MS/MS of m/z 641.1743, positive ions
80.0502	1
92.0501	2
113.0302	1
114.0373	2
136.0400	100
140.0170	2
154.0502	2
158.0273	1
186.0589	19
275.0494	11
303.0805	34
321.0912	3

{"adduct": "[2M+H]+", "neutral_mass": "320.0831", "formula": "C15H16N2O4S", "smiles": "CCOC(=O)c1sc(NC(=O)c2c[nH]c(C)cc2=O)cc1C", "instrument": "Bruker timsTOF Pro 2", "collision_energy": "60 eV", "ccs": "250.1"}
